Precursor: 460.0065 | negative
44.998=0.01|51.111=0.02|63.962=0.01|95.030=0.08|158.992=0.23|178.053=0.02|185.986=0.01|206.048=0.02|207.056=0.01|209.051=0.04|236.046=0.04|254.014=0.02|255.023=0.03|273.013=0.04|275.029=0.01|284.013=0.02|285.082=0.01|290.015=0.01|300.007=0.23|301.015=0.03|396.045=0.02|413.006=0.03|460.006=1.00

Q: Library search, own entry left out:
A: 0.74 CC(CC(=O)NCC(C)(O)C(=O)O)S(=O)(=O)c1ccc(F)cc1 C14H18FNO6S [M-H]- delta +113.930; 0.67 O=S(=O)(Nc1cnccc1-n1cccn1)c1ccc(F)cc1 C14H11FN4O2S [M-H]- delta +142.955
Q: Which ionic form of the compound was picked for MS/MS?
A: [M-H]-
Q: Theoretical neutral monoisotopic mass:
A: 461.0152
Q: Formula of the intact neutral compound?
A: C19H12FN3O6S2
Q: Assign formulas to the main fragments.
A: 158.992 C6H4FO2S-, 95.030 C6H4F-
Q: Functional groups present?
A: sulfone, nitrile, nitro, benzene ring, aryl fluoride
Q: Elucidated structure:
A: N#CC(=Cc1cccn1S(=O)(=O)c1cccc([N+](=O)[O-])c1)S(=O)(=O)c1ccc(F)cc1
Q: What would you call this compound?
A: AMZ30
Q: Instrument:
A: Orbitrap ID-X
Q: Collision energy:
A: NCE 20/45/60 merged
